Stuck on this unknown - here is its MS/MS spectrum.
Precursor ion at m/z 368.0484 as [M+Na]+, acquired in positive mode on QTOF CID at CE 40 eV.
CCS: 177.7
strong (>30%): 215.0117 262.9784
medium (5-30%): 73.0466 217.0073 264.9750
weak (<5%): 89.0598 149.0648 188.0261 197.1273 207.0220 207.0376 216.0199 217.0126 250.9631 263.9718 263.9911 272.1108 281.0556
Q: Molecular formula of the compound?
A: C18H16ClNO2S
Q: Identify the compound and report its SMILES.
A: Cc1ccc(CS(=O)Cc2coc(-c3ccccc3Cl)n2)cc1
